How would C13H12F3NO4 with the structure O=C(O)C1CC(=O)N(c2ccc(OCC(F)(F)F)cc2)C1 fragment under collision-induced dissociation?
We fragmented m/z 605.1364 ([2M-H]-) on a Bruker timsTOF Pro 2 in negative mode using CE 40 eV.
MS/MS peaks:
99.009:11[C4H3O3-] 134.024:3[C7H4NO2-] 258.075:18[C12H11F3NO2-] 272.054:6[C12H9F3NO3-] 302.065:100[C13H11F3NO4-]
CCS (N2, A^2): 223.6
